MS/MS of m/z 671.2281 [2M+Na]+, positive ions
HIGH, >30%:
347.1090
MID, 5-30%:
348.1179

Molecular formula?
C15H15F3N4O
Determine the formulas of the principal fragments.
347.1090 C15H15F3N4NaO+
MS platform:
Bruker timsTOF Pro 2
Which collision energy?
20 eV
CCS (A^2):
245.1
